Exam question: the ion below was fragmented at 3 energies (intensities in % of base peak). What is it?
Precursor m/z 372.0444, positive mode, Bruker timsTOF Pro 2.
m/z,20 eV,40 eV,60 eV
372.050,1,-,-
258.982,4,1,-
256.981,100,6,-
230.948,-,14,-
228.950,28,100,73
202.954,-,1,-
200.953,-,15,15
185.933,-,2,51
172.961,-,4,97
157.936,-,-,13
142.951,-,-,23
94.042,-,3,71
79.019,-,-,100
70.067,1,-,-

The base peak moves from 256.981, C10H10BrO3+, at the lowest energy to 79.019, C5H3O+, at the highest.
ADDUCT	[M+H]+
FRAGMENTS	256.981 C10H10BrO3+, 228.950 C8H6BrO3+, 172.961 C6H6BrO+, 79.019 C5H3O+
FORMULA	C15H18BrNO5
SMILES	CCOc1c(Br)cc(C(=O)N2CCCC2C(=O)O)cc1OC
